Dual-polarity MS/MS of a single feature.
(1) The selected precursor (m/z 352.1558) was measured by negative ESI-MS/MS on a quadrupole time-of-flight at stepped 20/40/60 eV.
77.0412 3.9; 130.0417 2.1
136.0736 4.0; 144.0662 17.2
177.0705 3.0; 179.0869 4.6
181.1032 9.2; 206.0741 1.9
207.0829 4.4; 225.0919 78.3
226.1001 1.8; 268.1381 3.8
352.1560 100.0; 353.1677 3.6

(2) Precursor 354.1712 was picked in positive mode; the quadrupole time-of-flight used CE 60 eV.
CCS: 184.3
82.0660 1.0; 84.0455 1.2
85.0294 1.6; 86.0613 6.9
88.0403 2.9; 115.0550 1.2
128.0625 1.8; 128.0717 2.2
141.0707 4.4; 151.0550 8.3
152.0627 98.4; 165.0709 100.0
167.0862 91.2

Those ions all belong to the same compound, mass 353.1631 from 352.1558 as [M-H]-; 353.1639 from 354.1712 as [M+H]+.
Determine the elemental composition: C21H23NO4. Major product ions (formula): from the [M+H]+ precursor, 167.0862 C13H11+; 165.0709 C13H9+; 86.0613 C4H8NO+. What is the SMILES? O=C(O)CC1CN(C(=O)CC(c2ccccc2)c2ccccc2)CCO1.
